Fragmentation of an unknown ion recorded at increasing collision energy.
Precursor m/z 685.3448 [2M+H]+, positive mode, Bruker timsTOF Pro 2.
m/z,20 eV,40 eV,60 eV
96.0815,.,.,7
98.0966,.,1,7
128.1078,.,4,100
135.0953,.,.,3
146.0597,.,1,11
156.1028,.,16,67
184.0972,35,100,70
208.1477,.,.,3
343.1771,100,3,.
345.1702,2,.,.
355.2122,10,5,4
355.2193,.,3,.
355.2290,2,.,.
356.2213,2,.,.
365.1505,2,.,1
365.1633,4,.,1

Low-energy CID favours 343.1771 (C18H23N4O3+), whereas high-energy CID favours 128.1078 (C7H14NO+).
1. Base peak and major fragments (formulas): 343.1771 C18H23N4O3+; 184.0972 C9H14NO3+; 156.1028 C8H14NO2+; 146.0597 C9H8NO+; 128.1078 C7H14NO+
2. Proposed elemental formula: C18H22N4O3
3. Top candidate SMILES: COC1CCCCN(CC(=O)Nc2c[nH]nc2-c2ccccc2)C1=O
